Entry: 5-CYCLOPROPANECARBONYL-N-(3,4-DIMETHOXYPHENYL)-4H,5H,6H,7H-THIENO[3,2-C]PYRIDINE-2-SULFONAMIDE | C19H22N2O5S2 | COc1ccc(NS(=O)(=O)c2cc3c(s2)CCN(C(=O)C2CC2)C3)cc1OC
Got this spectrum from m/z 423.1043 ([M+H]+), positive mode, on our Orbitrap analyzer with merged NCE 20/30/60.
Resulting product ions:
m=69.0333 h=38 = C4H5O+
m=125.0595 h=37 = C7H9O2+
m=138.0548 h=25 = C7H8NO2+
m=152.0705 h=100 = C8H10NO2+
m=153.0783 h=78 = C8H11NO2+
m=221.1047 h=25
m=355.0776 h=12 = C15H19N2O4S2+
m=423.1039 h=25 = C19H23N2O5S2+
